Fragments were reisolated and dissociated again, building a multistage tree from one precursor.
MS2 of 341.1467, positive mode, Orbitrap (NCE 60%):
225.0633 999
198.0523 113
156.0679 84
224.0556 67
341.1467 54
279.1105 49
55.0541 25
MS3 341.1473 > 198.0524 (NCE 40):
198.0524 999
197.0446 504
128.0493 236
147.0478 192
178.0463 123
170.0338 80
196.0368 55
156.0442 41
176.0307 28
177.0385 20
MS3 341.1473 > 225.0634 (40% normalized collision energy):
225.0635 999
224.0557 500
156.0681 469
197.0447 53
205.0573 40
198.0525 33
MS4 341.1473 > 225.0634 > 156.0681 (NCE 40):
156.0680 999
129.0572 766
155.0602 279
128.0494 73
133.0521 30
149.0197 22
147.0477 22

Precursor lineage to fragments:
C17H20F3N2O2+ -(C7H13NO2)-> C10H7F3N+
C17H20F3N2O2+ -(C6H12O2)-> C11H8F3N2+ -(CF3)-> C10H8N2+
Q: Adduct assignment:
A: [M+H]+
Q: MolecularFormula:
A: C17H19F3N2O2
Q: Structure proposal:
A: C(O)COC1CCN(c2ccnc3cc(C(F)(F)F)ccc23)CC1
